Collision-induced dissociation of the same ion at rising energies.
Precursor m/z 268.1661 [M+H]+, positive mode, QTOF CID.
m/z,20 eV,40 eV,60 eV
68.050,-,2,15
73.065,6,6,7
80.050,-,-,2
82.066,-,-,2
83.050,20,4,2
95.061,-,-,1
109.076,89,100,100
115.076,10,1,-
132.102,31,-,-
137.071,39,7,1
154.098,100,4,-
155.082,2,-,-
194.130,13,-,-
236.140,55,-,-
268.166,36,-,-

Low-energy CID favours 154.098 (C7H12N3O+), whereas high-energy CID favours 109.076 (C6H9N2+).
Formula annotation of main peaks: 236.140 C12H18N3O2+; 194.130 C10H16N3O+; 154.098 C7H12N3O+; 137.071 C7H9N2O+; 132.102 C6H14NO2+; 109.076 C6H9N2+; 83.050 C5H7O+; 68.050 C4H6N+. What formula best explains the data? C13H21N3O3. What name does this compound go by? methyl 3-[2-(3,5-dimethyl-1H-pyrazol-4-yl)acetamido]-3-methylbutanoate. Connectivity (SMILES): COC(=O)CC(C)(C)NC(=O)Cc1c(C)n[nH]c1C.
